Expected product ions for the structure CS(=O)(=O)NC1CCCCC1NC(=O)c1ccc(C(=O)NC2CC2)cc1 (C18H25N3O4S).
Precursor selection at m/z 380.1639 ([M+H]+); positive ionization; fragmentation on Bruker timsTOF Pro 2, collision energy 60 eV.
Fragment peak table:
1) m/z=76.0310; h=5.4; id=C6H4+
2) m/z=79.0543; h=3.2; id=C6H7+
3) m/z=91.0545; h=2.5; id=C7H7+
4) m/z=103.0181; h=3.5; id=C7H3O+
5) m/z=104.0259; h=100.0
6) m/z=105.0702; h=4.6
7) m/z=115.0543; h=19.2
8) m/z=117.0576; h=9.9; id=C8H7N+
9) m/z=132.0206; h=13.4
10) m/z=132.0806; h=4.7; id=C9H10N+
11) m/z=133.0648; h=6.5
12) m/z=143.0491; h=2.6; id=C10H7O+
13) m/z=145.0528; h=10.1; id=C9H7NO+
14) m/z=160.0759; h=18.5; id=C10H10NO+
15) m/z=188.0714; h=8.8; id=C11H10NO2+
